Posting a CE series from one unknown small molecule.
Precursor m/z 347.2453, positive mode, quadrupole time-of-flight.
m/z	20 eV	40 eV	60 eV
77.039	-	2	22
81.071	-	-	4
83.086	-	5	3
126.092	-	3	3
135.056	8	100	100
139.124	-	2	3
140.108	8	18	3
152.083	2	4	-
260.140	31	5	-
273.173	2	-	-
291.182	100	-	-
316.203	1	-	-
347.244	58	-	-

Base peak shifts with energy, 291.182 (C15H23N4O2+) first, then 135.056 (C7H7N2O+) at the top of the ramp.
Adduct	[M+H]+
Fragments	291.182 C15H23N4O2+; 260.140 C14H18N3O2+; 140.108 C8H14NO+; 135.056 C7H7N2O+; 77.039 C6H5+
Formula	C19H30N4O2
Smiles	CNC(=O)C1CCC(NC(=O)c2cc(C3CC3)n(C(C)(C)C)n2)CC1
